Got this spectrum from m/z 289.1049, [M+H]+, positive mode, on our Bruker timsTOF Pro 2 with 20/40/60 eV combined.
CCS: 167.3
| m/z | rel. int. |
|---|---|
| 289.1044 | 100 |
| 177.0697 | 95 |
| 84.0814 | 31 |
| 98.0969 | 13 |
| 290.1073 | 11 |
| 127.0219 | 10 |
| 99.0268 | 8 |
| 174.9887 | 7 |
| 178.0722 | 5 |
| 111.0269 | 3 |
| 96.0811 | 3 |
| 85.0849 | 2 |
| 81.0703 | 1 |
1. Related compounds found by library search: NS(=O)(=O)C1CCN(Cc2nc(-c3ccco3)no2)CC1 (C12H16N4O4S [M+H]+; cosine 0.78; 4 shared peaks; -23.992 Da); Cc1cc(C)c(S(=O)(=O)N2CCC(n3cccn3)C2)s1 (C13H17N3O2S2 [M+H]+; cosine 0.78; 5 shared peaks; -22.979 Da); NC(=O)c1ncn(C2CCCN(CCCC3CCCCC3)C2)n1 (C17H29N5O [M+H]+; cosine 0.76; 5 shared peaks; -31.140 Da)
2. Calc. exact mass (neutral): 288.0966
3. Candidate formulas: C10H14F2N6S (+2.6 ppm), C12H20N2O2S2 (+3.5 ppm), C11H17ClN4O3 (-4.5 ppm); 42 CHNOPSFCl formulas within 10 ppm
4. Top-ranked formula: C12H20N2O2S2
5. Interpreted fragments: 177.0697 C6H13N2O2S+; 174.9887 C6H7O2S2+; 111.0269 C6H7S+; 99.0268 C5H7S+; 98.0969 C6H12N+; 96.0811 C6H10N+; 84.0814 C5H10N+
6. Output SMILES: Cc1sc(S(=O)(=O)NCC2CCCCN2)cc1C
